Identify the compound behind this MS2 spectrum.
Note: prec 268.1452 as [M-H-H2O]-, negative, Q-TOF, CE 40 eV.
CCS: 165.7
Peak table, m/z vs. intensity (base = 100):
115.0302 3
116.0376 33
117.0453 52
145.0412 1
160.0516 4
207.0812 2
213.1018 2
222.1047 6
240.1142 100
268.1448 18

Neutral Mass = 287.1634
Precursor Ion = C16H18N3O-
Fragments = 240.1142 C14H14N3O-, 222.1047 C14H12N3-, 117.0453 C7H5N2-, 116.0376 C7H4N2-
Neutral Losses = C2H4 (ethylene) to 240.1142
Formula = C16H21N3O2
Rdbe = 8
Groups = carboxylic acid, aniline nitrogen, piperidine, pyrimidine
Smiles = O=C(O)C1CCCN(c2cc(C3CC3)nc(C3CC3)n2)C1
